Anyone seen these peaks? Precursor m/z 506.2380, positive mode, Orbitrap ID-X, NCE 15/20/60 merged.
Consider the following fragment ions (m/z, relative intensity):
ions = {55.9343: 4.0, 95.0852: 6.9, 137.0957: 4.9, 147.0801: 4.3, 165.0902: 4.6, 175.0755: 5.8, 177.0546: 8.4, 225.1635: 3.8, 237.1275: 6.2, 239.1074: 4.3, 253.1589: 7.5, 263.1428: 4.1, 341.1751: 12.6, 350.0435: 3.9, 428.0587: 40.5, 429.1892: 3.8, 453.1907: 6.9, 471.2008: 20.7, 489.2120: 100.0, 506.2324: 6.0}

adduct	[M+NH4]+
candidate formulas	C14H33ClN10O5S (-0.6 ppm), C26H32O9 (-0.9 ppm), C29H35Cl2FO (-1.5 ppm); 139 CHNOPSFCl formulas within 5 ppm
formula	C26H32O9
neutral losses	H3N (ammonia from the adduct) to 489.2120
class	Steroids and steroid derivatives / Steroid lactones
groups	ester, lactone, ketone, alcohol, methoxy
name	Terretonin
smiles	C=C1CC2(O)C3(C)CCC(=O)C(C)(C)C3=C(O)C(=O)C2(C)C2C(=O)OC(C)(C(=O)OC)C(=O)C12C
main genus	Aspergillus
